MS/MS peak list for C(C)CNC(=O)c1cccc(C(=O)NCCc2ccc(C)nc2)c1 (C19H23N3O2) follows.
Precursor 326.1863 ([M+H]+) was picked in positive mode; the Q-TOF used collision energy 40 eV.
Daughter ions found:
abundant [over 30%]: 120.0811 [C8H10N+],267.1141 [C16H15N2O2+],169.1015. less abundant [5 to 30%]: 167.0864,194.0973,239.1185 [C15H15N2O+],212.1077,133.0290 [C8H5O2+],118.0658 [C8H8N+],154.0785,266.1296 [C16H16N3O+],119.0731 [C8H9N+],210.0920 [C14H12NO+].
CCS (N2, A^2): 176.1
